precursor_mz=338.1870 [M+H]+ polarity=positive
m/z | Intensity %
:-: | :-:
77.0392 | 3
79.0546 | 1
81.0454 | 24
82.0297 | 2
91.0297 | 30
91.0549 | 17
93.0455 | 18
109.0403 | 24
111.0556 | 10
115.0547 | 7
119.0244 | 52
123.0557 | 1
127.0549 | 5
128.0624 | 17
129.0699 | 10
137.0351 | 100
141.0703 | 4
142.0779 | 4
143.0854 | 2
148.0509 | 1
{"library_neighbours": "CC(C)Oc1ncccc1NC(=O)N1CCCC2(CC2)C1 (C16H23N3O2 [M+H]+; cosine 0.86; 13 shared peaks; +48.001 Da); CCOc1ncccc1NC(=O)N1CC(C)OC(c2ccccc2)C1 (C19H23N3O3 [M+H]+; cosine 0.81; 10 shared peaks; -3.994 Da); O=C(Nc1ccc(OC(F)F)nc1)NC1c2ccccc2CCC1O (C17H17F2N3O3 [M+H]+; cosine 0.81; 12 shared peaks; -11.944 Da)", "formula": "C20H23N3O2", "precursor_ion": "C20H24N3O2+", "fragments": "137.0351 C6H5N2O2+, 119.0244 C6H3N2O+, 109.0403 C5H5N2O+, 91.0297 C5H3N2+, 81.0454 C4H5N2+", "rdbe": "11", "smiles": "CCOc1ncccc1NC(=O)N1CC2(CCC2)C1c1ccccc1", "instrument": "Bruker timsTOF Pro 2", "collision_energy": "60 eV", "ccs": "183.1"}
